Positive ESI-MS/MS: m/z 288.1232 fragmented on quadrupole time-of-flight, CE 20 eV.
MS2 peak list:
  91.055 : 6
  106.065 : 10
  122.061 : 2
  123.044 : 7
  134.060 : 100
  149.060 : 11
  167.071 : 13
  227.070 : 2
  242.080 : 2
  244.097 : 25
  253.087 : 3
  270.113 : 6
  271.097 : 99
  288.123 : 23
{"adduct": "[M+H]+", "formula": "C16H17NO4", "smiles": "NC(=O)c1ccc(COc2ccccc2OCCO)cc1"}
